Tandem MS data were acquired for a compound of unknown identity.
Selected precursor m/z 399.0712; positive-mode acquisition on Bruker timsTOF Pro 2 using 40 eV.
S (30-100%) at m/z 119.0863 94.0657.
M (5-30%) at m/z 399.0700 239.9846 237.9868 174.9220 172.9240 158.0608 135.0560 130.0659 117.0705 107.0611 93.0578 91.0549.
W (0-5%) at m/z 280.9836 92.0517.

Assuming [M+H-H2O]+, subtracting the adduct gives 399.0712 + 17.0033 = 416.0745 Da for the neutral.
Allowing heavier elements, C20H21BrN2O3 fits at +2.2 ppm (RDBE 11).
Reading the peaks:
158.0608 C10H8NO+, loss of C10H12BrNO
135.0560 C7H7N2O+, loss of C13H13BrO
130.0659 C9H8N+, loss of C11H12BrNO2
107.0611 C6H7N2+, loss of C14H13BrO2
94.0657 C6H8N+, loss of C14H12BrNO2
93.0578 C6H7N+, loss of C14H13BrNO2
92.0517 C6H6N+, loss of C14H14BrNO2
Here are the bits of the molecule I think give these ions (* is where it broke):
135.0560 *NC(=O)c1cccc(N*)c1
93.0578 *Nc1cccc(*)c1
92.0517 *Nc1cccc(*)c1
The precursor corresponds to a C20H21BrN2O3 species with structure O=C(Nc1cccc(C(=O)NC2CCC(O)CC2)c1)c1cccc(Br)c1.
